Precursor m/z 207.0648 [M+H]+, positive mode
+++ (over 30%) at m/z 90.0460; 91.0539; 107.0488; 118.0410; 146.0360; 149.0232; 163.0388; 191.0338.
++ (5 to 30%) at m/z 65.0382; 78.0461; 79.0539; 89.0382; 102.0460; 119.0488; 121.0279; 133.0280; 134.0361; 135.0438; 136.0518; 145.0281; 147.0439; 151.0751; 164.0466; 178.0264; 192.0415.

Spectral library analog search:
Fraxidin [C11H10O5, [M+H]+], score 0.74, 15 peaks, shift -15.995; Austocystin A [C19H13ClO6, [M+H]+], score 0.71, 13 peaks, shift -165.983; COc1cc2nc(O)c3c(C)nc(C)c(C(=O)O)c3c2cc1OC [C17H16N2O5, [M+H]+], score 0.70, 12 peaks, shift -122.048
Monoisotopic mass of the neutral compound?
206.0579
Formula:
C11H10O4
Assigned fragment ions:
191.0338 C10H7O4+; 163.0388 C9H7O3+; 149.0232 C8H5O3+; 147.0439 C9H7O2+; 146.0360 C9H6O2+; 135.0438 C8H7O2+; 118.0410 C8H6O+; 102.0460 C8H6+
Origin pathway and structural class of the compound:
Shikimates and Phenylpropanoids / Coumarins
SMILES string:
COc1ccc2ccc(=O)oc2c1OC
Annotated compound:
7,8-Dimethoxycoumarin
Taxonomic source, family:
Rutaceae
Instrument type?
Orbitrap ID-X
CE:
NCE 60
